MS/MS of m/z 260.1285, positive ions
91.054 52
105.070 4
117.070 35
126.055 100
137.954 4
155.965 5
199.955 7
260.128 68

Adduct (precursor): [M+H]+
Exact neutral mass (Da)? 259.1208
Which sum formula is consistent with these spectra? C15H17NO3
Looking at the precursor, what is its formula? C15H18NO3+
What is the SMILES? c1cc(=O)c(O)c(C)n1C(CO)Cc1ccccc1
Instrument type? Orbitrap ID-X
Collision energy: NCE 20
